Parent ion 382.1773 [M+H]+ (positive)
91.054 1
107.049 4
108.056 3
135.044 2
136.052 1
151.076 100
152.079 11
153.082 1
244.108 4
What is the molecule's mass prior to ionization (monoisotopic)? 381.1689
Anyone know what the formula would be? C21H23N3O4
Fingerprint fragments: 107.049 = hydroxybenzyl
Moieties: methoxy; benzene ring
2D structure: CCOc1ccc(-n2ccnc(NCc3ccc(OC)c(OC)c3)c2=O)cc1
Instrument: Bruker timsTOF Pro 2
Collision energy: 40 eV
CCS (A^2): 200.9
